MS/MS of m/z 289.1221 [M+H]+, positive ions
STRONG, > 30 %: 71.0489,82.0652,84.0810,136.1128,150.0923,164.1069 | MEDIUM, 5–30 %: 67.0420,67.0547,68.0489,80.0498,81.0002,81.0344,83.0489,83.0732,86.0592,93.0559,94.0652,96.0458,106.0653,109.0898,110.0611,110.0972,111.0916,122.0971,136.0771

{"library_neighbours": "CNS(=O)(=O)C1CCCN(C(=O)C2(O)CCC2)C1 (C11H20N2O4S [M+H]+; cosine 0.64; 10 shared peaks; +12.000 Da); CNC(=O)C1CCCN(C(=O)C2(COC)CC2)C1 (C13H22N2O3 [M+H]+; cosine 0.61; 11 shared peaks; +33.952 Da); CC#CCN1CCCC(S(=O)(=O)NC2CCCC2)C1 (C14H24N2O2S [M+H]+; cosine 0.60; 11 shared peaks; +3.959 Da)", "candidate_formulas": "C12H20N2O4S (+1.5 ppm), C13H16N6S (-3.1 ppm), C10H23ClFN2O2P (-7.5 ppm); 39 CHNOPSFCl formulas within 10 ppm", "formula": "C12H20N2O4S", "precursor_ion": "C12H21N2O4S+", "smiles": "CC1(C(N)=O)CCN(C(=O)C2(S(C)(=O)=O)CCC2)C1", "instrument": "Bruker timsTOF Pro 2", "collision_energy": "60 eV", "ccs": "158.9"}
